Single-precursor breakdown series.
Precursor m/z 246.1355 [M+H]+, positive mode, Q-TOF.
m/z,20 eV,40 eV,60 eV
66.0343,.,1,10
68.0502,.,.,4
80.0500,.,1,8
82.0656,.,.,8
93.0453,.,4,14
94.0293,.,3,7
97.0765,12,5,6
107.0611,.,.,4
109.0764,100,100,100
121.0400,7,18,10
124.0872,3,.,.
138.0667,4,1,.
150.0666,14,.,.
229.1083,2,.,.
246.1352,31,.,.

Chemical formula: C12H15N5O
Structure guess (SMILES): c1nn(C)c(C)c1CNC(=O)c1cncnc1C
